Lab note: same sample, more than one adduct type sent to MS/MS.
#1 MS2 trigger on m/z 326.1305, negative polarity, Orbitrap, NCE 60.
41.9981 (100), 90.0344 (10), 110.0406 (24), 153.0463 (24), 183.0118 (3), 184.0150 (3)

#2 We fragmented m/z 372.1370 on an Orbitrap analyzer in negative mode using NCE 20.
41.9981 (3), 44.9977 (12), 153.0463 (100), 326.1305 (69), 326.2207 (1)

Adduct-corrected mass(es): 327.1378 from 326.1305 as [M-H]-, 327.1388 from 372.1370 as [M+HCOO]-.
Q: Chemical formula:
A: C18H18FN3O2
Q: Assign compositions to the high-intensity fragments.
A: from the [M-H]- precursor, 110.0406 C6H5FN-; 90.0344 C6H4N-; 41.9981 CNO-
Q: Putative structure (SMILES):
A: NC(=O)c1cc(NC(=O)NC2(Cc3ccccc3)CC2)ccc1F
